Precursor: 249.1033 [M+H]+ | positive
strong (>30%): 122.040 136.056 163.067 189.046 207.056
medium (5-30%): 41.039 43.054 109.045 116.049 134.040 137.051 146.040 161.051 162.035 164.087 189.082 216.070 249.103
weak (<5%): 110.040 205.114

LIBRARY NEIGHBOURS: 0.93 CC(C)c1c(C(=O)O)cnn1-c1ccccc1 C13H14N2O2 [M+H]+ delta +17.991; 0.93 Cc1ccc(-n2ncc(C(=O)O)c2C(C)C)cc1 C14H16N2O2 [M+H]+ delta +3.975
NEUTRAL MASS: 248.0961
FORMULA: C13H13FN2O2
DIAGNOSTIC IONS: 109.045 = fluorobenzyl
GROUPS: carboxylic acid, benzene ring, pyrazole, aryl fluoride
SMILES: CC(C)c1c(C(=O)O)cnn1-c1ccc(F)cc1
INSTRUMENT: Orbitrap ID-X
COLLISION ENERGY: 45% (normalized)
